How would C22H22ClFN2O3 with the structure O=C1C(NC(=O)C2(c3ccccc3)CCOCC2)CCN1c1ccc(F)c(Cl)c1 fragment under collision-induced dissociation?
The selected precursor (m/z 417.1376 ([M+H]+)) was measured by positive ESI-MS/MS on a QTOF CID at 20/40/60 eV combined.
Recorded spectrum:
m/z,I,annotation
83.0503,2,C5H7O+
91.0555,32,
103.0552,11,
105.0709,17,
115.0553,3,
117.0709,16,
128.0629,7,
131.0865,35,
133.0657,3,
133.1020,2,
143.0865,21,
158.0178,11,C7H6ClFN+
161.0971,100,
229.0546,33,C10H11ClFN2O+
399.1277,2,C22H21ClFN2O2+
417.1380,28,C22H23ClFN2O3+
CCS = 201.4
